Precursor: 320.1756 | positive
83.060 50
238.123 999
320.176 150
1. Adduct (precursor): [M+H]+
2. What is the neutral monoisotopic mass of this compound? 319.1685
3. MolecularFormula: C20H21N3O
4. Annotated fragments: 238.123 C16H16NO+; 83.060 C4H7N2+
5. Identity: Imidafenacin
6. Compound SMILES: Cc1nccn1CCC(C(N)=O)(c1ccccc1)c1ccccc1
7. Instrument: Orbitrap ID-X
8. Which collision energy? 15% (normalized)
